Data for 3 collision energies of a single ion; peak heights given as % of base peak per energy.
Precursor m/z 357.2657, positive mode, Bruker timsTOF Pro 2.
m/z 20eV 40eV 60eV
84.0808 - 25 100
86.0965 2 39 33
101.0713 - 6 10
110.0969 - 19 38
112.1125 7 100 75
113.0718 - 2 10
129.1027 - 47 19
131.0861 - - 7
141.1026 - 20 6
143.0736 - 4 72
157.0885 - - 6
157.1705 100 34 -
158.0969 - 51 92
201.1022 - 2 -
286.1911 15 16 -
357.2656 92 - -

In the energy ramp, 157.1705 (C9H21N2+) starts as the base peak and 84.0808 (C5H10N+) ends as it.
How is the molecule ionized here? [M+H]+
Which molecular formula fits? C21H32N4O
Candidate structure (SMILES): CCN(CCCN1CCCC1)C(=O)NCCc1c[nH]c2cc(C)ccc12
